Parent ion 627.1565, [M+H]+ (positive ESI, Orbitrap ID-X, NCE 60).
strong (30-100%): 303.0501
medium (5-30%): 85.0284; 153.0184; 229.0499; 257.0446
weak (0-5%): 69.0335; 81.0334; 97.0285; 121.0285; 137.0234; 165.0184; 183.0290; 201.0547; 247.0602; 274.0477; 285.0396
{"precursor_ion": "C27H31O17+", "fragments": "303.0501 C15H11O7+, 257.0446 C14H9O5+, 85.0284 C4H5O2+", "diagnostic_ions": "153.0184 = flavonoid A-ring RDA ion (1,3A+)", "formula": "C27H30O17", "rdbe": "13", "np_class": "Shikimates and Phenylpropanoids > Flavonoids", "smiles": "O=c1c(OC2OC(CO)C(O)C(O)C2O)c(-c2ccc(OC3OC(CO)C(O)C(O)C3O)c(O)c2)oc2cc(O)cc(O)c12", "name": "Quercetin 3,4'-diglucoside", "main_genus": "Allium"}
